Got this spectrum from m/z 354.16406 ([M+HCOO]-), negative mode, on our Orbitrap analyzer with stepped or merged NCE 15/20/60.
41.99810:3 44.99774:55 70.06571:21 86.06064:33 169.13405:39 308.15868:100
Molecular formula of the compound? C13H22F3N3O2
So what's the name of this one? 4-(2-methylpropanoyl)-N-(1,1,1-trifluoropropan-2-yl)-1,4-diazepane-1-carboxamide
Molecular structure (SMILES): C1CN(C(=O)NC(C)C(F)(F)F)CCCN1C(=O)C(C)C
